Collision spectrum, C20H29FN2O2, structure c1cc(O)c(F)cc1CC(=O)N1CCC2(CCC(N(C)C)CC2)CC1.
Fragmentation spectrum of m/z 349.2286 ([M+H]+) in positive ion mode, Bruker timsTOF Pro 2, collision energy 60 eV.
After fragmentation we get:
67.0541,6%(C5H7+) 70.0650,3%(C4H8N+) 77.0387,16%(C6H5+) 79.0539,8%(C6H7+) 81.0698,22%(C6H9+) 91.0542,4%(C7H7+) 93.0702,7%(C7H9+) 95.0860,3%(C7H11+) 105.0343,8% 107.0858,4%(C8H11+) 109.1030,3%(C8H13+) 110.0967,9%(C7H12N+) 123.1169,6%(C9H15+) 125.0402,100%(C7H6FO+) 152.1435,12%(C10H18N+)
